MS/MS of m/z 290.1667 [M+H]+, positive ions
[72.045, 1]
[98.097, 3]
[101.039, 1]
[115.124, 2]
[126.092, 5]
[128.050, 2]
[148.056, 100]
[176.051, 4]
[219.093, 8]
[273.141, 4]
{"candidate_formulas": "C8H22ClF2N7 (+0.3 ppm), C16H20FN3O (+1.3 ppm), C11H23N5O2S (+7.5 ppm); 12 CHNOPSFCl formulas within 10 ppm", "formula": "C16H20FN3O", "fragments": "273.141 C16H18FN2O+; 219.093 C12H12FN2O+; 176.051 C10H7FNO+; 148.056 C9H7FN+; 126.092 C7H12NO+", "groups": "amide, secondary amine, benzene ring, indole, piperazine, aryl fluoride", "smiles": "CC1(C)CNCCN1C(=O)Cc1c[nH]c2cc(F)ccc12", "instrument": "Bruker timsTOF Pro 2", "collision_energy": "40 eV", "ccs": "166.1"}
